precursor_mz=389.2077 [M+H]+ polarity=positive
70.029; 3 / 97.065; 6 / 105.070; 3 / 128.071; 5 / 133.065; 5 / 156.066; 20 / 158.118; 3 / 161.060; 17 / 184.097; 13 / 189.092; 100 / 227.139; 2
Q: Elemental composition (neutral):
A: C21H28N2O5
Q: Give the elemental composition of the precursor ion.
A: C21H29N2O5+
Q: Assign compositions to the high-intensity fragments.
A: 189.092 C12H13O2+, 184.097 C9H14NO3+, 161.060 C10H9O2+, 156.066 C7H10NO3+, 133.065 C9H9O+, 128.071 C6H10NO2+, 105.070 C8H9+, 97.065 C6H9O+
Q: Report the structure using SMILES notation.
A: CCOc1cccc2cc(C(C)NC(=O)N3CCOC4(CCOCC4)C3)oc12
Q: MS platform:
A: Bruker timsTOF Pro 2
Q: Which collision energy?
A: 40 eV
Q: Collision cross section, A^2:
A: 195.3
